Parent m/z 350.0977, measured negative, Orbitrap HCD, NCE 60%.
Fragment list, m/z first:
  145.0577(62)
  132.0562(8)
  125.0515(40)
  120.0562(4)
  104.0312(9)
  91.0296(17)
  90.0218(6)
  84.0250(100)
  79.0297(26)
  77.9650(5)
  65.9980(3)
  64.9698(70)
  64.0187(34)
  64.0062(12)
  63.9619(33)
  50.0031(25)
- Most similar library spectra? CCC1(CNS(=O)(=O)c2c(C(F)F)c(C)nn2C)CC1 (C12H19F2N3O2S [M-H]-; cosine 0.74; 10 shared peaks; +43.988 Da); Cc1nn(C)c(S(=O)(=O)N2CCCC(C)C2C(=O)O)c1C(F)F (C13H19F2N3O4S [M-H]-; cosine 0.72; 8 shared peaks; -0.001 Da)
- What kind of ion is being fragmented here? [M-H]-
- Which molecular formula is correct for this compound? C13H19F2N3O4S
- Major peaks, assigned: 145.0577 C6H7F2N2-, 125.0515 C6H6FN2-, 91.0296 C5H3N2-, 64.9698 HO2S-, 63.9619 O2S-
- SMILES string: c1(C)nn(C)c(S(=O)(=O)N2CCCC(CC(=O)O)C2)c1C(F)F
